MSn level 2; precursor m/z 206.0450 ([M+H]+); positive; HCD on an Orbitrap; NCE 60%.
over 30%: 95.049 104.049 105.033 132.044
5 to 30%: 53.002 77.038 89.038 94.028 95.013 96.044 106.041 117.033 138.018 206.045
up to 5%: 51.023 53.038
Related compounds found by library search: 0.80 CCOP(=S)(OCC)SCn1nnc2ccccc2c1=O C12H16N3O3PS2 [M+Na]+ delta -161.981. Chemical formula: C10H7NO4. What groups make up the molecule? carboxylic acid; pyridine; furan. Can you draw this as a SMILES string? O=C(O)c1ccc(-c2ccco2)[nH]c1=O.
